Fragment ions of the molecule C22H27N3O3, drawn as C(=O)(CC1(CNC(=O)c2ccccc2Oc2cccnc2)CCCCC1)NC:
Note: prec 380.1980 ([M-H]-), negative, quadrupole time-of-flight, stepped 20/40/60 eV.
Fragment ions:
strong (>30%): 260.1767 380.1983 [C22H26N3O3-] 93.0352 [C6H5O-]
medium (5-30%): 187.1145 262.1221 150.0551 [C8H8NO2-]
